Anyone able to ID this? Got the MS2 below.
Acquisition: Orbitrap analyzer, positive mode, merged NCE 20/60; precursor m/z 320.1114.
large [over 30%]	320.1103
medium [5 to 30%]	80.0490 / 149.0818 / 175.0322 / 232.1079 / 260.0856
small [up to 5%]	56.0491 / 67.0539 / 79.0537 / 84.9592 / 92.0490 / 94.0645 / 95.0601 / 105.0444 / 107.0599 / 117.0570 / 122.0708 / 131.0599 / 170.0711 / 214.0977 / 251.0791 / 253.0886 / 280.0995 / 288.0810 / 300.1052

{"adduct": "[M+H]+", "neutral_mass": "319.1045", "precursor_ion": "C15H13F3N5+", "fragments": "300.1052 C15H12F2N5+, 280.0995 C15H11FN5+", "neutral_losses": "FH (hydrogen fluoride) to 300.1052", "formula": "C15H12F3N5", "rdbe": "11", "groups": "aniline nitrogen; benzene ring; pyrimidine; trifluoromethyl", "smiles": "FC(F)(F)c1cccc(Nc2c3c(nc4ncnn24)CCC3)c1"}
